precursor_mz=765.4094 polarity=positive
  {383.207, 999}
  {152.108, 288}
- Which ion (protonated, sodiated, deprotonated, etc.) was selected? [2M+H]+
- Neutral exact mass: 382.2005
- Neutral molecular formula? C21H26N4O3
- Determine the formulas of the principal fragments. 383.207 C21H27N4O3+; 152.108 C9H14NO+
- Putative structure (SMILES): O=C(CC1CC2CCC(C1)N2)Nc1ccc(OCc2noc(C3CC3)n2)cc1
- Instrument: Bruker timsTOF Pro 2
- Collision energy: 20/40/60 eV combined
- Collision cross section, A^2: 286.0
